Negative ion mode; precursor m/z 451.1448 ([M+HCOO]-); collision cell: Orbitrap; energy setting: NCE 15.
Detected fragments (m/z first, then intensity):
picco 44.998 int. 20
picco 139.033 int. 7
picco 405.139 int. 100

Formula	C22H22N4O2S
Smiles	Cc1cc(C)nc(SCc2ccc(C(=O)NCCc3c[nH]c4ccccc34)o2)n1
